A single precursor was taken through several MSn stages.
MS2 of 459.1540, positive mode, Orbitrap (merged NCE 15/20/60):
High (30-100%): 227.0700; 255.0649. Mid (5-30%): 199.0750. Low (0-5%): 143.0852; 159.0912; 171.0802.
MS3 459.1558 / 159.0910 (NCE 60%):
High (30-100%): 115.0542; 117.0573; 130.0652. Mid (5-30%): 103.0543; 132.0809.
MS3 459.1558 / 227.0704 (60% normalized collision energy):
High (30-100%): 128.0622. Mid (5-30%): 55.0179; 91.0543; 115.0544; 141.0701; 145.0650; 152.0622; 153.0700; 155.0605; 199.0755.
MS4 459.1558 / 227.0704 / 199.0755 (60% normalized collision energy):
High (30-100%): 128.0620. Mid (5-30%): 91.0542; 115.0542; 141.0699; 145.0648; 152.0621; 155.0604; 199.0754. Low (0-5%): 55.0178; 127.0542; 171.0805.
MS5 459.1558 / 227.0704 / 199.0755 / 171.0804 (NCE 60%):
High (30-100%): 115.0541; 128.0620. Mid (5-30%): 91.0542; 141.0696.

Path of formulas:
C26H23N2O6+, minus C16H12O6 gives C10H11N2+
C26H23N2O6+, minus C12H12N2O3 gives C14H11O3+, minus CO gives C13H11O2+, minus CO gives C12H11O+
{"adduct": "[M+H]+", "formula": "C26H22N2O6", "class": "Coumarins and derivatives / Furanocoumarins", "smiles": "Cc1coc2cc3oc(=O)c(CC(=O)NC(Cc4c[nH]c5ccccc45)C(=O)O)c(C)c3cc12", "name": "EiM07-29544"}
